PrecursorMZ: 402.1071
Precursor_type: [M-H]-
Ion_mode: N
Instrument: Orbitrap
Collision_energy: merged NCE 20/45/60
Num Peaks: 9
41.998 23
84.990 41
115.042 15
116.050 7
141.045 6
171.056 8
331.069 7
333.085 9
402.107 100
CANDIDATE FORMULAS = C20H16F3N3O3 (0.0 ppm), C12H27Cl2N7S2 (-0.7 ppm), C10H22F5N5O2S2 (+2.2 ppm), C16H23FN3O4PS (+3.2 ppm); 81 CHNOPSFCl formulas within 5 ppm
FORMULA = C20H16F3N3O3
FRAGMENTS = 171.056 C10H7N2O-; 141.045 C9H5N2-; 116.050 C8H6N-; 115.042 C8H5N-; 84.990 CF3O-; 41.998 CNO-
SMILES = O=C1NCCN(C(=O)c2ccc3cc[nH]c3c2)C1c1ccc(OC(F)(F)F)cc1
